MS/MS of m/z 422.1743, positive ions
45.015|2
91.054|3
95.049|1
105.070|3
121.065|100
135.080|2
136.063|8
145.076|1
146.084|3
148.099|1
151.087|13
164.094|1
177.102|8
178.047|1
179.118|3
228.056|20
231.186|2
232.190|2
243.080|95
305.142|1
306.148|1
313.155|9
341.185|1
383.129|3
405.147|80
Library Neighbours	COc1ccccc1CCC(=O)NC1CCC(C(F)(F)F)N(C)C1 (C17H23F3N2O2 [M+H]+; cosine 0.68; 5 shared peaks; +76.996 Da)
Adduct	[M+NH4]+
Candidate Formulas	C20H24N2O5S (-0.3 ppm), C15H31Cl2N2O4P (+1.5 ppm), C14H30Cl2N4O3S (-2.7 ppm), C12H23ClF2N6O5 (+4.5 ppm), C19H29ClO5S (-4.8 ppm); 83 CHNOPSFCl formulas within 5 ppm
Formula	C20H24N2O5S
Neutral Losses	H3N (ammonia from the adduct) to 405.147
Rdbe	10
Smiles	c1cc(N2CCCS2(=O)=O)cc(NC(=O)CCc2ccc(OC)cc2)c1OC
Instrument	Orbitrap ID-X
Collision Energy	merged NCE 15/20/60
